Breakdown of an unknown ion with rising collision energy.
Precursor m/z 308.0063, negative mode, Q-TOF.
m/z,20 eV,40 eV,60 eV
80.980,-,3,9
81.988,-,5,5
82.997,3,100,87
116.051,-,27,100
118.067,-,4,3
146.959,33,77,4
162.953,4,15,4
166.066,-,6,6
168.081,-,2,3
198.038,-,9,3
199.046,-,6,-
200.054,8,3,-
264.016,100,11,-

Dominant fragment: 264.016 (C12H10NO2S2-) at low energy, 116.051 (C8H6N-) at high energy.
{"adduct": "[M-H]-", "fragments": "264.016 C12H10NO2S2-, 146.959 C4H3O2S2-, 116.051 C8H6N-, 82.997 C4H3S-", "formula": "C13H11NO4S2", "smiles": "c1sccc1S(=O)(=O)N1CCc2cccc(C(=O)O)c21"}
